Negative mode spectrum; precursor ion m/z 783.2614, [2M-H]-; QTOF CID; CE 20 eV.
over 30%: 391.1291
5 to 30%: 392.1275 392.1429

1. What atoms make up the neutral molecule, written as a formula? C20H19F3N2O3
2. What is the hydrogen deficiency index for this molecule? 11
